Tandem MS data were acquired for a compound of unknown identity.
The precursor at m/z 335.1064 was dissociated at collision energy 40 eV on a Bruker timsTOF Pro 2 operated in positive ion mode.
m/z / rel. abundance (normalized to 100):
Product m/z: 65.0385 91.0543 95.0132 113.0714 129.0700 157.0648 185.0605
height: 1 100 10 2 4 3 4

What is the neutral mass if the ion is [M+H]+? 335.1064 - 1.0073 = 334.0991 Da.
Considering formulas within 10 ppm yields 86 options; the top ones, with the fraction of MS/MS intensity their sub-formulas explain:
C14H12F2N6O2 +0.4 ppm, 100%
C16H18N2O4S +1.2 ppm, 100%
C9H13ClF2N10 +3.0 ppm, 100%
Fragment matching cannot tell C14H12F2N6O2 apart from C16H18N2O4S; the correct formula is C16H18N2O4S (+1.2 ppm, RDBE 9).
Interpretation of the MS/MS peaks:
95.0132 C5H3O2+, loss of C11H16N2O2S
91.0543 C7H7+, loss of C9H12N2O4S; benzyl/tropylium
Fragment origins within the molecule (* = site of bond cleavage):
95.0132 *C(=O)c1ccoc1
91.0543 *Cc1ccccc1
Output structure O=C(c1ccoc1)N1CCN(S(=O)(=O)Cc2ccccc2)CC1, formula C16H18N2O4S.
